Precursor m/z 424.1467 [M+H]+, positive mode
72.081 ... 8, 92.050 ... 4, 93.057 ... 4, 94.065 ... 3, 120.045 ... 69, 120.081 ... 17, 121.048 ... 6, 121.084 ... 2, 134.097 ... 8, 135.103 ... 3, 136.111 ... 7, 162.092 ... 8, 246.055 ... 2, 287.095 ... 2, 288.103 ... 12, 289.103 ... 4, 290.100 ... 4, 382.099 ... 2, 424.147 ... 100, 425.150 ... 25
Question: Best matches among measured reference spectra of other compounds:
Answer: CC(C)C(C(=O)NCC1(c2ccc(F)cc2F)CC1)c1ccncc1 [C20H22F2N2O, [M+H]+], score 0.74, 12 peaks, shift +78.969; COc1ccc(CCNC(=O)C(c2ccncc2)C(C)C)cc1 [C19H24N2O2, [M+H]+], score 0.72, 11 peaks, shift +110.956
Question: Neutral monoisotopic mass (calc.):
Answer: 423.1383
Question: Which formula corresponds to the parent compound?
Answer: C20H26ClN3O3S
Question: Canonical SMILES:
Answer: c1(S(=O)(=O)N(CC)CC)cc(NC(=O)C(c2ccncc2)C(C)C)ccc1Cl
Question: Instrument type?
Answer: Bruker timsTOF Pro 2
Question: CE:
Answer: 20/40/60 eV combined
Question: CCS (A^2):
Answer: 193.8
